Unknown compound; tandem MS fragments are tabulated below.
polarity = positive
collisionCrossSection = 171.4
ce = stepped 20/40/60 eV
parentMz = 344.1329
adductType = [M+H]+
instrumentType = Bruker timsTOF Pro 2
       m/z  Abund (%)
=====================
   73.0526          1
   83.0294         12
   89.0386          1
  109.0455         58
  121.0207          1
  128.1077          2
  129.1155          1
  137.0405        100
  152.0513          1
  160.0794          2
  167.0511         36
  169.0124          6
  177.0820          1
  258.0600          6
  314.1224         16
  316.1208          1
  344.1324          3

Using [M+H]+, the arithmetic 344.1329 - 1.0073 gives 343.1256 Da for M.
Elemental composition C16H22FNO4S (+0.8 ppm, RDBE 6), picked from 58 formulas within 10 ppm.
Candidate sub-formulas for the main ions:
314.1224 C15H21FNO3S+, loss of formaldehyde (CH2O)
258.0600 C11H13FNO3S+, loss of C5H10O
169.0124 C8H6FOS+, loss of C8H17NO3
167.0511 C9H8FO2+, loss of C7H15NO2S
137.0405 C8H6FO+, loss of C8H17NO3S
109.0455 C7H6F+, loss of C9H17NO4S; fluorobenzyl
83.0294 C5H4F+, loss of C11H19NO4S
Possible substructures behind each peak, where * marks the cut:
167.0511 *Cc1cc(F)cc2c1OCOC2
Everything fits N-tert-butyl-2-[(6-fluoro-2,4-dihydro-1,3-benzodioxin-8-yl)methanesulfinyl]propanamide, C16H22FNO4S, SMILES CC(C(=O)NC(C)(C)C)S(=O)Cc1cc(F)cc2c1OCOC2.
Because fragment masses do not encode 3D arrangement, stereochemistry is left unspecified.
